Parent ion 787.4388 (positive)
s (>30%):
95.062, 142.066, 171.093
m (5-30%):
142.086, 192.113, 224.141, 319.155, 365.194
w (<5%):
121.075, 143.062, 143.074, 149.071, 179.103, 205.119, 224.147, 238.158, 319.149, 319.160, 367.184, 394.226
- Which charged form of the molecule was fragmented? [2M+H]+
- Monoisotopic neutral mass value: 393.2165
- Provide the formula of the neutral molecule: C22H27N5O2
- How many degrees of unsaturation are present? 12
- Deduced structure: COCCN1C(=O)CC(CNCc2ccc3ncccc3c2)C1c1cnn(C)c1
- MS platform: Bruker timsTOF Pro 2
- Which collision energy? 60 eV
- Collision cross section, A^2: 276.6
